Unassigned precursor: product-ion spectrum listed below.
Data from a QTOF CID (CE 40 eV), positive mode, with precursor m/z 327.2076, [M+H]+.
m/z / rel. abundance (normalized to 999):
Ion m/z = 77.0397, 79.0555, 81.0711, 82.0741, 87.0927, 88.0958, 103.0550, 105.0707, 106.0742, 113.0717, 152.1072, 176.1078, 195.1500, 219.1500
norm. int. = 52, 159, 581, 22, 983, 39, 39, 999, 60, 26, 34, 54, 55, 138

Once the [M+H]+ adduct is accounted for, M = 327.2076 - 1.0073 = 326.2003 Da.
Taking C20H26N2O2 from the 27 candidates at 10 ppm (+2.7 ppm error, RDBE 9).
Peak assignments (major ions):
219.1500 C13H19N2O+, loss of C7H8O
195.1500 C11H19N2O+, loss of C9H8O
176.1078 C11H14NO+, loss of C9H13NO
105.0707 C8H9+, loss of C12H18N2O2
87.0927 C4H11N2+, loss of C16H16O2
81.0711 C6H9+, loss of C14H18N2O2
79.0555 C6H7+, loss of C14H20N2O2
Each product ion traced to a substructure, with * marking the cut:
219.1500 *N1CCN(C(=O)Cc2ccc(C)cc2)CC1
195.1500 *N1CCN(C(=O)C2CC=CCC2)CC1
105.0707 *Cc1ccc(C)cc1
87.0927 *N1CCN(*)CC1
Everything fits Cc1ccc(CC(=O)N2CCN(C(=O)C3CC=CCC3)CC2)cc1, a C20H26N2O2 molecule.
